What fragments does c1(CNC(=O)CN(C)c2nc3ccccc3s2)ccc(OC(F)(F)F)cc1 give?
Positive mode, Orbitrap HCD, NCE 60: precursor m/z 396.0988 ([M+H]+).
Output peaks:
# > 30 %
177.048 [C9H9N2S+]
# 5–30 %
136.021 [C7H6NS+]; 175.037 [C8H6F3O+]
# ≤ 5 %
150.037
